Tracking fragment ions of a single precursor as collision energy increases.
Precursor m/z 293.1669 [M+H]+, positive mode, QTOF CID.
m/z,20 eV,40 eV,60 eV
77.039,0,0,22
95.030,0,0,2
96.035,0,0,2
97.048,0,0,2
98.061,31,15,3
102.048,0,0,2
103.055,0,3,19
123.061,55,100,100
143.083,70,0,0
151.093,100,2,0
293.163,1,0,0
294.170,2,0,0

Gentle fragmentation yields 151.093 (C10H12F+) as the main ion, while stronger fragmentation makes 123.061 (C8H8F+) the main ion.
Question: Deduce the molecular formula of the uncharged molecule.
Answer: C16H21FN2O2
Question: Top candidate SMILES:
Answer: CCC(NC(=O)C1CCCC(=O)N1)c1ccc(C)c(F)c1
